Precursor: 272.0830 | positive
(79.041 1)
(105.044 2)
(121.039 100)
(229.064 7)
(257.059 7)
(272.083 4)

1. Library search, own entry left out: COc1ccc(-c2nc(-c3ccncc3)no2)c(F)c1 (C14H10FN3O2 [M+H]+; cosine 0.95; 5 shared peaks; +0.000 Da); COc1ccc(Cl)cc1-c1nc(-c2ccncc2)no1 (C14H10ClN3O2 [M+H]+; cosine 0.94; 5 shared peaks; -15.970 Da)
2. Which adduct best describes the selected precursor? [M+H]+
3. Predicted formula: C14H10FN3O2
4. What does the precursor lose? CH3 (a methyl radical) to 257.059
5. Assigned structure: COc1cccc(-c2nc(-c3ccncc3)no2)c1F
6. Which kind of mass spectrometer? Orbitrap ID-X
7. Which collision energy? NCE 45
